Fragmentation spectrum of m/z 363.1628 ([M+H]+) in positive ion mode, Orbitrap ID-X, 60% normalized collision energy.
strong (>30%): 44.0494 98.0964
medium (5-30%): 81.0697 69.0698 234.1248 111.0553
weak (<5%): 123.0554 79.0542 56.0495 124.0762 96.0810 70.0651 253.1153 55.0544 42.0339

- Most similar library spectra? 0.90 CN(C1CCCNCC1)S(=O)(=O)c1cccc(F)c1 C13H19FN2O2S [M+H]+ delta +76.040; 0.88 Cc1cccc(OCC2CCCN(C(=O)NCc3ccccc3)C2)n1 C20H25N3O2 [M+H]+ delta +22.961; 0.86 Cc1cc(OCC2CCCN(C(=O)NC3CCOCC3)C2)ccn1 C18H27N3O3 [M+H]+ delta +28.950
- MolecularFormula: C18H20F2N4O2
- Enter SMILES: Cc1cnc(OCC2CCCN(C(=O)Nc3c(F)cccc3F)C2)nc1
